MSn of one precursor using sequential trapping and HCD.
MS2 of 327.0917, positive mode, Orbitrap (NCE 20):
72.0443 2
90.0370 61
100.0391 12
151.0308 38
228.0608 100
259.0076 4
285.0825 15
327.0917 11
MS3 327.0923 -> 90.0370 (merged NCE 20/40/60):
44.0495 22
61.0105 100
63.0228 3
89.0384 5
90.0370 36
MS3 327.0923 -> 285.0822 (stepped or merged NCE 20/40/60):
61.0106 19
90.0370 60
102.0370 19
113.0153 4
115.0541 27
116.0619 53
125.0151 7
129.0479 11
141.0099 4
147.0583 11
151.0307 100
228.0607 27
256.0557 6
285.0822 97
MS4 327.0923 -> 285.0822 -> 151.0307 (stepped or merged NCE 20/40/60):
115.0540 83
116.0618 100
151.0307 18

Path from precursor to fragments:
C15H20ClN2O2S+ -(C12H12ClNO2)-> C3H8NS+
C15H20ClN2O2S+ -(C2H2O)-> C13H18ClN2OS+ -(C4H10N2OS)-> C9H8Cl+
Which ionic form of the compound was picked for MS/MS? [M+H]+. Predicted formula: C15H19ClN2O2S. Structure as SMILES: CC(=O)NCC(=O)N1CCSC(c2ccccc2Cl)CC1.
